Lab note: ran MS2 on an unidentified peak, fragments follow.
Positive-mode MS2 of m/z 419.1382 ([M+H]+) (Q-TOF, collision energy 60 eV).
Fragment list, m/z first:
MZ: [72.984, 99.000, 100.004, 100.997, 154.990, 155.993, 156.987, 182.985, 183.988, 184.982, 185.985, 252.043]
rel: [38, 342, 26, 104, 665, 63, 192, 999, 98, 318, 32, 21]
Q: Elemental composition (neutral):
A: C21H23ClN2O5
Q: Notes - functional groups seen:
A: amide; methoxy; tertiary amine; benzene ring; piperazine; aryl chloride
Q: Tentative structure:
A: COc1ccc(OCCN2CCN(C(=O)c3cc(Cl)c4c(c3)OCO4)CC2)cc1
